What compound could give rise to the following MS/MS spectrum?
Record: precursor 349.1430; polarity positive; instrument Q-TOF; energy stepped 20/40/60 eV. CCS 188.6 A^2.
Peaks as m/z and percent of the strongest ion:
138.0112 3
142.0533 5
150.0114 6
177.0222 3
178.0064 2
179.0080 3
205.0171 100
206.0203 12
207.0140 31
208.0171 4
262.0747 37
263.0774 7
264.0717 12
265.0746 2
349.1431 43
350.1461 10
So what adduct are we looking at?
[M+H]+
State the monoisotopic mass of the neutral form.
348.1353
Identify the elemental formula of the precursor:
C17H22ClN4O2+
Assign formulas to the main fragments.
262.0747 C13H13ClN3O+; 205.0171 C10H6ClN2O+; 142.0533 C9H6N2+
m/z 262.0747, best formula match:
C13H13ClN3O+
Losses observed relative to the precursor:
C4H9NO (morpholine) to 262.0747
Molecular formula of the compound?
C17H21ClN4O2
Resolved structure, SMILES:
O=C(NCCCN1CCOCC1)c1cnn(-c2ccc(Cl)cc2)c1
